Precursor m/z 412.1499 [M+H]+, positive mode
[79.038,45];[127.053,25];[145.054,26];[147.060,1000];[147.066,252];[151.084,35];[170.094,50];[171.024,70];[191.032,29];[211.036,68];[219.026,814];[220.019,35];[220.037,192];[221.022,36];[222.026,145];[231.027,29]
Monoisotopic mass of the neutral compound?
411.1417
Elemental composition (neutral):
C22H22FN3O2S
Proposed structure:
COc1ccnc(N2CCN(C(=O)c3cc(C)c(-c4ccc(F)cc4)s3)CC2)c1
Instrument:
Bruker timsTOF Pro 2
Which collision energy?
60 eV
Collision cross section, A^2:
197.6
